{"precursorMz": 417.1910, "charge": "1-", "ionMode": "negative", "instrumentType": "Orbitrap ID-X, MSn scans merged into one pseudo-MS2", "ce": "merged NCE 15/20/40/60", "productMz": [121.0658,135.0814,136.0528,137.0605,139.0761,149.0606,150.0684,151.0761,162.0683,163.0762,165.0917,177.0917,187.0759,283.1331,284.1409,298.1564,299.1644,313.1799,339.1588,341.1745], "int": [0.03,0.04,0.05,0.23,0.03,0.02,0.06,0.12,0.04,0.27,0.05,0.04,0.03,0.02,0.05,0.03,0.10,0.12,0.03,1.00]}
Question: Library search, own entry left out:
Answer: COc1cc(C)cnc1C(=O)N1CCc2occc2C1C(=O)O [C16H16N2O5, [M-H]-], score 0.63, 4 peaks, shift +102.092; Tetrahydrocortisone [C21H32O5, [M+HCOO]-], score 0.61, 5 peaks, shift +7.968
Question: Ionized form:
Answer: [M+HCOO]-
Question: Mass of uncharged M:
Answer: 372.1937
Question: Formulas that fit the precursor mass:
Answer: C16H29N4O4P (+0.4 ppm), C22H28O5 (-2.4 ppm), C15H33FN2O3S2 (+3.0 ppm), C15H33O8P (+4.0 ppm), C15H28N6O3S (-4.2 ppm); 34 CHNOPSFCl formulas within 5 ppm
Question: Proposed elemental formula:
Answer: C22H28O5
Question: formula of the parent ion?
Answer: C23H29O7-
Question: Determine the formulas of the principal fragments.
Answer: 341.1745 C21H25O4-; 163.0762 C10H11O2-; 137.0605 C8H9O2-
Question: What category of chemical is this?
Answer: Lipids and lipid-like molecules > Steroids and steroid derivatives > Hydroxysteroids
Question: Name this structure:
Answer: meprednisone
Question: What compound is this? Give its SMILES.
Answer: C1=CC2(C)C(=CC1=O)CCC1C2C(=O)CC2(C)C1CC(C)C2(O)C(=O)CO
